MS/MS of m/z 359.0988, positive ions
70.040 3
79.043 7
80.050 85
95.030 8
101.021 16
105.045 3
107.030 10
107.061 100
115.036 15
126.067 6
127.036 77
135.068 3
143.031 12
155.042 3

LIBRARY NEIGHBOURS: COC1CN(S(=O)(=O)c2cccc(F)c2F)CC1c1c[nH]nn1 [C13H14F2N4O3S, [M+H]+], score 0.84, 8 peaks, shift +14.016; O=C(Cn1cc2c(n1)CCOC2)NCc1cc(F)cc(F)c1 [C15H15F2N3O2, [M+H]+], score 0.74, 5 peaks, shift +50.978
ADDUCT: [M+H]+
NEUTRAL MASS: 358.0911
FORMULA: C14H16F2N4O3S
FRAGMENTS: 127.036 C7H5F2+; 115.036 C6H5F2+; 95.030 C6H4F+
SMILES: C1C(OC)C(c2c[nH]nn2)CN1S(=O)(=O)c1cc(C)c(F)cc1F
INSTRUMENT: Bruker timsTOF Pro 2
COLLISION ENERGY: 60 eV
CCS: 179.6
